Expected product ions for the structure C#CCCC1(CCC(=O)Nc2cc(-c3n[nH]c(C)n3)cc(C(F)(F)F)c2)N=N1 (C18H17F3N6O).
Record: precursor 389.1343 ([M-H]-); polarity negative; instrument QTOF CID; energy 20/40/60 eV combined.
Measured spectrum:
• 194.0537 / 0.095
• 198.0417 / 0.072
• 224.0205 / 0.060
• 225.0508 / 0.088
• 240.0635 / 0.194
• 241.0714 / 1.000
• 267.0508 / 0.897
• 361.1295 / 0.167
Ion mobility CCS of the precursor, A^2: 188.5
